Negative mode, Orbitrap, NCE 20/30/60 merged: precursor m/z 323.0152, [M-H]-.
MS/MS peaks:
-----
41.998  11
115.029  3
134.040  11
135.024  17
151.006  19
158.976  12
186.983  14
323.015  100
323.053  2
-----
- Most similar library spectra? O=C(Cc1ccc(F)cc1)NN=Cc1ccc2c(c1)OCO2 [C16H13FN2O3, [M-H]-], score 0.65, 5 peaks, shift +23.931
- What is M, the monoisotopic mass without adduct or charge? 324.0232
- Which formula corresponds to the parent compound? C15H11Cl2FN2O
- Give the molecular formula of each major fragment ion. 186.983 C7H5Cl2N2-; 151.006 C7H4ClN2-; 41.998 CNO-
- Diagnostic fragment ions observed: 41.998 = cyanate
- Resolved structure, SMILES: O=C(Cc1ccc(F)cc1)NN=Cc1ccc(Cl)cc1Cl
